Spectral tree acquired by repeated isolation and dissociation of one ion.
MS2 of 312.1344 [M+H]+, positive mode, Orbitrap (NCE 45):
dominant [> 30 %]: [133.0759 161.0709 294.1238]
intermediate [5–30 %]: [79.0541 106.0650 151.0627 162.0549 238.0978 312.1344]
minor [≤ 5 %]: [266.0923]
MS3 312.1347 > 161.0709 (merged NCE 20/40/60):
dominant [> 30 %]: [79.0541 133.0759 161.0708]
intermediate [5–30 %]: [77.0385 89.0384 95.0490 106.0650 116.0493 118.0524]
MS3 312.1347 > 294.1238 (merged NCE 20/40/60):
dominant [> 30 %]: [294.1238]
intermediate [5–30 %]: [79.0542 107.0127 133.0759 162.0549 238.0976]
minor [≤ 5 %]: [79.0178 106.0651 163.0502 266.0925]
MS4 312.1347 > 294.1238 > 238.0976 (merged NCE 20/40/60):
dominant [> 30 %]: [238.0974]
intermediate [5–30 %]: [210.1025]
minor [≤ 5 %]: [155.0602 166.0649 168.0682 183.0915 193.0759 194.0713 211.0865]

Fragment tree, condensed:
C17H18N3O3+ -(C8H9NO2)-> C9H9N2O+
C17H18N3O3+ -(H2O)-> C17H16N3O2+ -(C3H4O)-> C14H12N3O+
formula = C17H17N3O3
smiles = O=C(Nc1ccc2c(c1)OCCO2)c1ncnc2c1CCCC2
